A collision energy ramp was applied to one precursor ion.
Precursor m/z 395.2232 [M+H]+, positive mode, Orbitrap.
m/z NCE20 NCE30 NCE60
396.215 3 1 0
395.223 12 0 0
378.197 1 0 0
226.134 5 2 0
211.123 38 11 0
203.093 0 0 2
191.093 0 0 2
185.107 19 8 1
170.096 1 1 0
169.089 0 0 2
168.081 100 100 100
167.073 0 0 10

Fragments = 211.123 C14H15N2+; 185.107 C12H13N2+; 168.081 C12H10N+; 167.073 C12H9N+
Formula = C26H26N4
Smiles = c1ccc(-c2ccc(CNCCNCc3ccc(-c4ccccn4)cc3)cc2)nc1
